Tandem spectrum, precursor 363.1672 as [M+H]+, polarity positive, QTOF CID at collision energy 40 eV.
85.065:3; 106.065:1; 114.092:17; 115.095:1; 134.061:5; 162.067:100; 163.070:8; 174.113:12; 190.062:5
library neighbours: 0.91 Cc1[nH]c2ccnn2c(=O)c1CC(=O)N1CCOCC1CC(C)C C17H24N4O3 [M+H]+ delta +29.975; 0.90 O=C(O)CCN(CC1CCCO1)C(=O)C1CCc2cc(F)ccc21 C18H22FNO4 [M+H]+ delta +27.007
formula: C17H22N4O5
name: 3-(2-{5-methyl-7-oxo-4H,7H-pyrazolo[1,5-a]pyrimidin-6-yl}-N-[(oxolan-2-yl)methyl]acetamido)propanoic acid
smiles: Cc1[nH]c2ccnn2c(=O)c1CC(=O)N(CCC(=O)O)CC1CCCO1
